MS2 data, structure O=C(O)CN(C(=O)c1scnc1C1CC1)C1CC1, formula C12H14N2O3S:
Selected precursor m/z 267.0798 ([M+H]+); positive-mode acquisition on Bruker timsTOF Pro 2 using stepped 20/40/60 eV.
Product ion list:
{"masses": [80.051, 97.012, 124.022, 152.017, 267.080], "heights": [7, 70, 44, 100, 72], "assignment": ["C5H6N+", "", "C6H6NS+", "C7H6NOS+", "C12H15N2O3S+"]}
